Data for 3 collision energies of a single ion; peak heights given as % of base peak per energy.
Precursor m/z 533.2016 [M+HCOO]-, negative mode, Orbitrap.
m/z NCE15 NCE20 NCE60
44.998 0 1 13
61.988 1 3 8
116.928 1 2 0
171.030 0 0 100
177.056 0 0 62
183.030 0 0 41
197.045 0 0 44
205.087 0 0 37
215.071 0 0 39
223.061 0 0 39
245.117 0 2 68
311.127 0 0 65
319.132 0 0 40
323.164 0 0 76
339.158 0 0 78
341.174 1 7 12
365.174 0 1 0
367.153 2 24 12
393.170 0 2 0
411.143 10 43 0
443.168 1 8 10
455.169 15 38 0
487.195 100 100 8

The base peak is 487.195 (C26H31O9-) when the collision energy is low and 171.030 (C7H7O5-) when it is high.
FRAGMENTS	487.195 C26H31O9-; 455.169 C25H27O8-; 411.143 C23H23O7-; 367.153 C22H23O5-; 341.174 C21H25O4-; 339.158 C21H23O4-; 323.164 C21H23O3-; 319.132 C21H19O3-
FORMULA	C26H32O9
SMILES	C=C1CC2C3(C)C(=C(O)C(=O)C2(C)C2(C(=O)OC)C(=O)C(C)OC(=O)C12C)C(C)(C)C(=O)CC3O
